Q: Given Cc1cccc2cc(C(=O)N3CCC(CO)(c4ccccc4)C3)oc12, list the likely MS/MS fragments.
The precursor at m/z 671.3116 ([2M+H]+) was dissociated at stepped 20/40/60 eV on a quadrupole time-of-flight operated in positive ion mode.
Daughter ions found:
minor, ≤ 5 % at m/z 188.0696 [C11H10NO2+].
moderate, 5–30 % at m/z 318.1467 [C21H20NO2+].
major, > 30 % at m/z 159.0445 [C10H7O2+],336.1602 [C21H22NO3+].
